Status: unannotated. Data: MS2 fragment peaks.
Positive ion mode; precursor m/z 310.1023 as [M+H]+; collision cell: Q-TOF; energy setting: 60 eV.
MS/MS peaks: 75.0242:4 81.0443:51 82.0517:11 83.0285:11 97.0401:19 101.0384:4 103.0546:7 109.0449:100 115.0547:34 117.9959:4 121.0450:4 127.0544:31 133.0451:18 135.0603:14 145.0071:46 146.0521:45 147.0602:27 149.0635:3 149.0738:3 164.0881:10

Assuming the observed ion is [M+H]+, M is 310.1023 - 1.0073 = 309.0950 Da.
Filtering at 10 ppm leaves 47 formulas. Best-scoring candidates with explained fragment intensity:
C12H10F3N7 +0.1 ppm, 88%
C14H16FN3O2S +1.0 ppm, 100%
C9H11F4N7O -3.6 ppm, 89%
C9H19N5O3S2 +6.8 ppm, 89%
C14H13F2N3O3 +8.2 ppm, 100%
Peak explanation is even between C14H16FN3O2S and C14H13F2N3O3. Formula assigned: C14H16FN3O2S (+1.0 ppm, RDBE 8).
Product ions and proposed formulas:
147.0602 C10H8F+, loss of C4H9N3O2S
146.0521 C10H7F+, loss of C4H10N3O2S
145.0071 C4H5N2O2S+, loss of C10H12FN
135.0603 C9H8F+, loss of C5H9N3O2S
133.0451 C9H6F+, loss of C5H11N3O2S
127.0544 C10H7+, loss of C4H10FN3O2S
115.0547 C9H7+, loss of C5H10FN3O2S
109.0449 C7H6F+, loss of C7H11N3O2S; fluorobenzyl
81.0443 C4H5N2+, loss of C10H12FNO2S
Substructure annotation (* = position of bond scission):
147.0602 *CCC(C*)c1cccc(F)c1
145.0071 *S(=O)(=O)c1cnn(C)c1
109.0449 *C(*)c1cccc(F)c1
81.0443 *c1cnn(C)c1
Top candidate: 4-{[3-(3-fluorophenyl)pyrrolidin-1-yl]sulfonyl}-1-methyl-1H-pyrazole, C14H16FN3O2S, SMILES Cn1cc(S(=O)(=O)N2CCC(c3cccc(F)c3)C2)cn1
